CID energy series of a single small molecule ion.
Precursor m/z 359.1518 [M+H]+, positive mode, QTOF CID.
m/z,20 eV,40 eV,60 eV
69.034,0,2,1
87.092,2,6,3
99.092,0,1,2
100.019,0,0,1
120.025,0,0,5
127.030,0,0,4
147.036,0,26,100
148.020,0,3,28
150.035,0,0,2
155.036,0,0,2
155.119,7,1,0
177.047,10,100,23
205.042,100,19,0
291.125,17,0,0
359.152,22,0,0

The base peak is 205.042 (C10H6FN2O2+) when the collision energy is low and 147.036 (C8H4FN2+) when it is high.
Fragments: 291.125 C14H16FN4O2+; 205.042 C10H6FN2O2+; 177.047 C9H6FN2O+; 148.020 C8H3FNO+; 147.036 C8H4FN2+
Formula: C18H19FN4O3
Smiles: O=C(Cn1cnc2cccc(F)c2c1=O)N1CCN(C(=O)C2CC2)CC1
